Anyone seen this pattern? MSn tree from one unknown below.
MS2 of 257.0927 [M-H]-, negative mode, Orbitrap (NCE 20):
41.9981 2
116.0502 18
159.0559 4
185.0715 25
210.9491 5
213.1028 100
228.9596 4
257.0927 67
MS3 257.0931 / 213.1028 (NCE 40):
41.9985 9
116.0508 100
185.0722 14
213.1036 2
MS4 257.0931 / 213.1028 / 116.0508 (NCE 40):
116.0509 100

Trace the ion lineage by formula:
C14H13N2O3-, minus CO2 gives C13H13N2O-, minus C5H7NO gives C8H6N-
1. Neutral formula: C14H14N2O3
2. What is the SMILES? O=C(NC1(C(=O)O)CCC1)c1cc2ccccc2[nH]1
